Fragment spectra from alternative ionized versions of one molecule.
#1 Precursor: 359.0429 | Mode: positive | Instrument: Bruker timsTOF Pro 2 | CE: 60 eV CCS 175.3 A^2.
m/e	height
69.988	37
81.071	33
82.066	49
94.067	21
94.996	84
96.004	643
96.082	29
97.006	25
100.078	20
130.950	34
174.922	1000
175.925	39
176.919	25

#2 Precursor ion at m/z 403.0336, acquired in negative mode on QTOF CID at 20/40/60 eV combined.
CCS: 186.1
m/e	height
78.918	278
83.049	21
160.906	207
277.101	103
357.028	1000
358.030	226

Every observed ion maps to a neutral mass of 358.0356 from 359.0429 as [M+H]+, 358.0354 from 403.0336 as [M+HCOO]-.
Chemical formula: C14H19BrN2O2S. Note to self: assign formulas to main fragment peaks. from the [M+H]+ precursor, 174.922 C5H4BrS+, 96.004 C5H4S+, 94.996 C5H3S+, 82.066 C5H8N+, 81.071 C6H9+. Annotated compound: N-[(5-bromothiophen-2-yl)methyl]-2-cyclopropyl-2-methylmorpholine-4-carboxamide. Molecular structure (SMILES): c1cc(CNC(=O)N2CCOC(C)(C3CC3)C2)sc1Br.
